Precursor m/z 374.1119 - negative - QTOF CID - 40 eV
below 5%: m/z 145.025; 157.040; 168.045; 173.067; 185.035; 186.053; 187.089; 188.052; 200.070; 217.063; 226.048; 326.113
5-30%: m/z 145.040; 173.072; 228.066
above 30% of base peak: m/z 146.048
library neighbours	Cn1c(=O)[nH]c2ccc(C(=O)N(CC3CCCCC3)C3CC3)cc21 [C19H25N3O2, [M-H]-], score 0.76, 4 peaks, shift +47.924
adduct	[M-H]-
neutral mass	375.1195
formula	C19H16F3N3O2
smiles	O=C1Cc2cc(NC3CCN(c4ccccc4C(F)(F)F)C3=O)ccc2N1
name	5-({2-oxo-1-[2-(trifluoromethyl)phenyl]pyrrolidin-3-yl}amino)-2,3-dihydro-1H-indol-2-one
